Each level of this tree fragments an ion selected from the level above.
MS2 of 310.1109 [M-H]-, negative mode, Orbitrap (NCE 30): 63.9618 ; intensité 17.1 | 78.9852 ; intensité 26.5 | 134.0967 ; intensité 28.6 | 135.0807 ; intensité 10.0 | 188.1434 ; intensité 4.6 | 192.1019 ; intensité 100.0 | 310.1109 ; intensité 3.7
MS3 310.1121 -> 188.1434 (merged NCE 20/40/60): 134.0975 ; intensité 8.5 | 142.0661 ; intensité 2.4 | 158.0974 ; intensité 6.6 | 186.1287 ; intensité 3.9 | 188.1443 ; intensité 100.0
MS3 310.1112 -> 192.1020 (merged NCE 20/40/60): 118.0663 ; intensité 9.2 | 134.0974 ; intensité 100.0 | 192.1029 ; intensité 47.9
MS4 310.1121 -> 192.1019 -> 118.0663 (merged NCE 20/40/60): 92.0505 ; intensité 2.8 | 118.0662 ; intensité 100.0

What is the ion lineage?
C15H20NO4S- -(C2H2O4S)-> C13H18N-
C15H20NO4S- -(C4H6O2S)-> C11H14NO2- -(C3H6O2)-> C8H8N-
1. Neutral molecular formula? C15H21NO4S
2. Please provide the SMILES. CC(C)c1ccc(OCC(=O)NC2CCS(=O)(=O)C2)cc1
